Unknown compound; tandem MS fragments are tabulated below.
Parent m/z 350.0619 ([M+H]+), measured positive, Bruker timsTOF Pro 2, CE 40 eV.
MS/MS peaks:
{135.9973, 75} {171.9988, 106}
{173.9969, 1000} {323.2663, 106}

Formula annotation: C17H16ClNO3S. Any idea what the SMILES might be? C(CC(=O)N1CCc2sc(Cl)cc2C1)c1ccc(C(=O)O)cc1. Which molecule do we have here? 4-(3-{2-chloro-4H,5H,6H,7H-thieno[3,2-c]pyridin-5-yl}-3-oxopropyl)benzoic acid.
